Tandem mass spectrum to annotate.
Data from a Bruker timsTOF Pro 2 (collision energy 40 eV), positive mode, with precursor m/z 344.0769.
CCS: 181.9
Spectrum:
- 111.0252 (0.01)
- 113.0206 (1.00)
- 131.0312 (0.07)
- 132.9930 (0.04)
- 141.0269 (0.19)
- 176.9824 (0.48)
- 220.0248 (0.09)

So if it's [M+H]+, the molecule itself is 344.0769 - 1.0073 = 343.0696 Da.
Of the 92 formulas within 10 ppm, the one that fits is C15H15F2NO4S (+1.9 ppm, RDBE 8).
Taking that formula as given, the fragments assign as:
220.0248 C8H8F2NO2S+, loss of C7H8O2
176.9824 C6H3F2O2S+, loss of C9H13NO2
113.0206 C6H3F2+, loss of C9H13NO4S
Which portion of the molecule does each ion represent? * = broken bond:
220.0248 *CCNS(=O)(=O)c1cc(F)cc(F)c1
176.9824 *S(=O)(=O)c1cc(F)cc(F)c1
113.0206 *c1cc(F)cc(F)c1
Result: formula C15H15F2NO4S, SMILES COc1ccccc1OCCNS(=O)(=O)c1cc(F)cc(F)c1
